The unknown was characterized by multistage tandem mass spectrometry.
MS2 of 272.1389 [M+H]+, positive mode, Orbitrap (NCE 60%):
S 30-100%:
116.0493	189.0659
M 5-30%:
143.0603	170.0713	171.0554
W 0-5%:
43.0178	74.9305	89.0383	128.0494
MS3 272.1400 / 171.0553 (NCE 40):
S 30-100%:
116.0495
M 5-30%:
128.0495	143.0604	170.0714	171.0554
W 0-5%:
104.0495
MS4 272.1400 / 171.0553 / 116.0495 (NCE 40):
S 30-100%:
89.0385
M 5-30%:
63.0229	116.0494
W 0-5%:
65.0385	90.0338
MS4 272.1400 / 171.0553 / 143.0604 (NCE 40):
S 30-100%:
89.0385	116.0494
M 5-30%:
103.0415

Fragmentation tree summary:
C15H18N3O2+, minus C5H11NO gives C10H7N2O+, minus C2HNO gives C8H6N+
C15H18N3O2+, minus C5H11NO gives C10H7N2O+, minus CO gives C9H7N2+
{"formula": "C15H17N3O2", "smiles": "CC1(CNC(=O)c2cnc(-c3ccccc3)[nH]2)COC1"}
